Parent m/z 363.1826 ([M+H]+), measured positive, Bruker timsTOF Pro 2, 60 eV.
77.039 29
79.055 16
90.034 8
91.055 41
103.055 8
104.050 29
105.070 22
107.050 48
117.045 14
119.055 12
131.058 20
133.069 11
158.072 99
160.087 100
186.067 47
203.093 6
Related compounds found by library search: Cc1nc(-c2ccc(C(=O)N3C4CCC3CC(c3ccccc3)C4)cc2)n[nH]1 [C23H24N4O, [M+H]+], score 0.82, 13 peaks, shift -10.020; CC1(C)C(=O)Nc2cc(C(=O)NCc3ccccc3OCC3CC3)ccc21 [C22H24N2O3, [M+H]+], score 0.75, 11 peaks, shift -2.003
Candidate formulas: C14H27F4N2O2P (+1.9 ppm), C13H26F4N4OS (-2.8 ppm), C21H22N4O2 (+2.9 ppm), C18H28F2O3S (+7.2 ppm), C16H30F4S2 (+7.8 ppm); 63 CHNOPSFCl formulas within 10 ppm
Give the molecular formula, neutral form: C21H22N4O2
Which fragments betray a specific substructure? 91.055 = benzyl/tropylium, 77.039 = phenyl
Molecular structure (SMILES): Cn1cnc(-c2ccc(C(=O)NCc3ccccc3OCC3CC3)cc2)n1
